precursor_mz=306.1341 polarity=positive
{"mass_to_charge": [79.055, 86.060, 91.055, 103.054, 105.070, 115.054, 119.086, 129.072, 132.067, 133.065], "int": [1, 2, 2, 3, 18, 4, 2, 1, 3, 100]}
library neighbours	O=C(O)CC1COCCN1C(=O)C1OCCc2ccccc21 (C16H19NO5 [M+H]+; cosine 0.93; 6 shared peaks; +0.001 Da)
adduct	[M+H]+
formula	C16H19NO5
fragments	133.065 C9H9O+, 132.067 C5H10NO3+, 115.054 C9H7+, 105.070 C8H9+, 103.054 C8H7+
smiles	c1ccc2c(c1)C(CC(=O)N1CCOC(C(=O)O)C1)OCC2
instrument	Bruker timsTOF Pro 2
collision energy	40 eV
ccs	164.8
